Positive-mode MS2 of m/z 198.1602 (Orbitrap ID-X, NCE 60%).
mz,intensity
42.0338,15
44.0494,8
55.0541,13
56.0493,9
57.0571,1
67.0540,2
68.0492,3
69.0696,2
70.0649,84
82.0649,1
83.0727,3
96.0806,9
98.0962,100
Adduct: [M+H]+
Top-ranked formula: C10H19N3O
Proposed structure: CN1CCCC(N2CCNCC2=O)C1
